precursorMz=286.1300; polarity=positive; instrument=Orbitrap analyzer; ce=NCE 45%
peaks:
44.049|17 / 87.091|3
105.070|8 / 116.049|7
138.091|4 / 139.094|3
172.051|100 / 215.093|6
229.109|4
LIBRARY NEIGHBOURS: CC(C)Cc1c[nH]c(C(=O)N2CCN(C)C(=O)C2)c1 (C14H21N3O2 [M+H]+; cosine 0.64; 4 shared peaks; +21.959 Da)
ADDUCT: [M+H]+
FORMULA: C14H15N5O2
SMILES: n1cc(C(=O)N2CCCNC(=O)C2)c(-c2ccncc2)[nH]1
